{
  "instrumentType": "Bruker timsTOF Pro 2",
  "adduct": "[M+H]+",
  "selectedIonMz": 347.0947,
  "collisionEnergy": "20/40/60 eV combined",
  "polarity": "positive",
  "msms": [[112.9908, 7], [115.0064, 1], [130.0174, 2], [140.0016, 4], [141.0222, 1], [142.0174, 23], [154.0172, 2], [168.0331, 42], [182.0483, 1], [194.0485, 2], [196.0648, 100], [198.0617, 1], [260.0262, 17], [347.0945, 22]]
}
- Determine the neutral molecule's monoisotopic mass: 346.0866
- Possible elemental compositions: C12H11FN10S (+0.4 ppm), C13H19ClN4O3S (+2.3 ppm), C13H22Cl2F2N2S (+7.3 ppm); 104 CHNOPSFCl formulas within 10 ppm
- Neutral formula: C13H19ClN4O3S
- Label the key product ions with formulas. 260.0262 C9H11ClN3O2S+, 196.0648 C9H11ClN3+, 168.0331 C7H7ClN3+, 142.0174 C5H5ClN3+, 140.0016 C5H3ClN3+, 112.9908 C4H2ClN2+
- Groups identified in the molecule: sulfonamide, piperidine, morpholine, pyrimidine, aryl chloride
- SMILES: O=S(=O)(C1CCCN(c2ncc(Cl)cn2)C1)N1CCOCC1
